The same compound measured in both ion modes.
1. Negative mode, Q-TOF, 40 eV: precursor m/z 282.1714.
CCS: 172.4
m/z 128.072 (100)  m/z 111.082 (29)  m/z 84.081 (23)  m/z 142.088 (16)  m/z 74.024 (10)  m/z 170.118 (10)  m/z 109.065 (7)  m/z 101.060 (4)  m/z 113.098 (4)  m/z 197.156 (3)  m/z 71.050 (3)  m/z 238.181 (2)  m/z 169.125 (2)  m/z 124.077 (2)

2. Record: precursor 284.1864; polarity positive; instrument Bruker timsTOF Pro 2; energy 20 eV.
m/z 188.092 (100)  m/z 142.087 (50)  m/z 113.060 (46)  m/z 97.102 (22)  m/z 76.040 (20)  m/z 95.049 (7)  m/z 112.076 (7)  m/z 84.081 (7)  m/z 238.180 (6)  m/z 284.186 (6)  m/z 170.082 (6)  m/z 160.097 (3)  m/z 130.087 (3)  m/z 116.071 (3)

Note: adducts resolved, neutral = 283.1787 from 282.1714 as [M-H]-, 283.1791 from 284.1864 as [M+H]+.
Elemental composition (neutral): C15H25NO4
Which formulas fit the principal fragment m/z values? from the [M-H]- precursor, 142.088 C7H12NO2-; 128.072 C6H10NO2-; 111.082 C7H11O-; 84.081 C5H10N-; 74.024 C2H4NO2-
Structure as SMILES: CC1CCC(OCC(=O)NC(C)(C(=O)O)C2CC2)CC1
Name: 2-cyclopropyl-2-{2-[(4-methylcyclohexyl)oxy]acetamido}propanoic acid
